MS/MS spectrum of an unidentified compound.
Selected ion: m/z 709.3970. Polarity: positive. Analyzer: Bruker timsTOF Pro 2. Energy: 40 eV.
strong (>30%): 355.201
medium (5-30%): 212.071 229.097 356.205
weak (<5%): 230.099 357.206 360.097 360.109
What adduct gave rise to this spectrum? [2M+H]+. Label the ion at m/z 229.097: C13H13N2O2+. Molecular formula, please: C21H26N2O3. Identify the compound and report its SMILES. CC(C)C1CC(NC(=O)c2cccc(OCc3cccnc3)c2)CCO1. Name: N-[2-(propan-2-yl)oxan-4-yl]-3-[(pyridin-3-yl)methoxy]benzamide.
